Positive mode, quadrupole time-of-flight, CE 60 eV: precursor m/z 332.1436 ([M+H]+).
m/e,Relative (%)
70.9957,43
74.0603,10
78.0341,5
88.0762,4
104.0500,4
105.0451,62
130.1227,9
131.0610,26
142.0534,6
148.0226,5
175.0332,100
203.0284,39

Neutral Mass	331.1354
Precursor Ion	C17H22N3O2S+
Fragments	203.0284 C10H7N2OS+, 175.0332 C9H7N2S+, 74.0603 C3H8NO+
Formula	C17H21N3O2S
Groups	amide; pyridine; morpholine; thiazole
Smiles	CC(C)C1CN(C(=O)Cc2csc(-c3cccnc3)n2)CCO1
Name	1-[2-(propan-2-yl)morpholin-4-yl]-2-[2-(pyridin-3-yl)-1,3-thiazol-4-yl]ethan-1-one
